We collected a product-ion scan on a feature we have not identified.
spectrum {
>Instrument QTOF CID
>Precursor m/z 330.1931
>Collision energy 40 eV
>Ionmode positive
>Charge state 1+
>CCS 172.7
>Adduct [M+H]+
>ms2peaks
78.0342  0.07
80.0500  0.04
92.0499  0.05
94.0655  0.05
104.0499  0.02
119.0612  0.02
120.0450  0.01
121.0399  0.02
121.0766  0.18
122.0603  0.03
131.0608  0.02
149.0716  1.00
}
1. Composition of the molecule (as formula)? C17H23N5O2
2. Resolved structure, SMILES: Cc1cc(CN2CCN(C(=O)c3cccnc3N(C)C)CC2)on1
